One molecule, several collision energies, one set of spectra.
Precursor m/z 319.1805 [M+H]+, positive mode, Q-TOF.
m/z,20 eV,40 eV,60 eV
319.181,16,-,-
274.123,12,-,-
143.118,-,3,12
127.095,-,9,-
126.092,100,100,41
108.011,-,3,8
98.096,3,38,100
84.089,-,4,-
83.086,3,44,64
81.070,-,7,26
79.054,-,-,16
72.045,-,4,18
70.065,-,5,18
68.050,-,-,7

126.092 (C7H12NO+) is most intense at low collision energy but is overtaken by 98.096 (C6H12N+) at high collision energy.
1. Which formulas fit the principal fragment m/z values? 274.123 C11H20N3O3S+; 143.118 C7H15N2O+; 126.092 C7H12NO+; 98.096 C6H12N+; 83.086 C6H11+; 81.070 C6H9+; 79.054 C6H7+; 72.045 C3H6NO+
2. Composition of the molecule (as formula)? C13H26N4O3S
3. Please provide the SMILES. CN(C)S(=O)(=O)N1CCN(C(=O)N2CCCCCC2)CC1
4. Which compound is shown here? 4-(azepane-1-carbonyl)-N,N-dimethylpiperazine-1-sulfonamide
